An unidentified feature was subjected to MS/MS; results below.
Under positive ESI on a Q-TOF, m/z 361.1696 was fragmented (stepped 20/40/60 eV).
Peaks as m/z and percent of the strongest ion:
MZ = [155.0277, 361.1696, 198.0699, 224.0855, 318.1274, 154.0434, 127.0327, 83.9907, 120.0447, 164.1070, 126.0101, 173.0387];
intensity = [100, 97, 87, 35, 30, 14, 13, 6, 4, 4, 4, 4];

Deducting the [M+H]+ adduct from the precursor gives 361.1696 - 1.0073 = 360.1623 Da.
With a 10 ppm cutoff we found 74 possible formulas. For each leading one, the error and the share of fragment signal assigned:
C18H24N4O2S +0.9 ppm, 99%
C12H30Cl2N6S -1.8 ppm, 75%
C15H25FN4O3S -2.3 ppm, 89%
C13H25ClN8S +3.3 ppm, 86%
C11H21FN10OS +5.2 ppm, 89%
Chosen: C18H24N4O2S. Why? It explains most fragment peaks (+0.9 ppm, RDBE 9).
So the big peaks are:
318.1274 C16H20N3O2S+, loss of C2H5N
224.0855 C10H14N3OS+, loss of C8H11NO
198.0699 C8H12N3OS+, loss of C10H13NO
155.0277 C6H7N2OS+, loss of C12H18N2O
154.0434 C6H8N3S+, loss of C12H17NO2
127.0327 C5H7N2S+, loss of C13H18N2O2
83.9907 C3H2NS+, loss of C15H23N3O2
Each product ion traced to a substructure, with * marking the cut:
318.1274 *c1nc(C(=O)N2CCN(c3ccccc3OCC)CC2)cs1
224.0855 *CCN(CC*)C(=O)c1csc(NCC)n1
155.0277 *C(=O)c1csc(NCC)n1
127.0327 *c1csc(NCC)n1
The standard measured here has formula C18H24N4O2S and structure CCNc1nc(C(=O)N2CCN(c3ccccc3OCC)CC2)cs1.
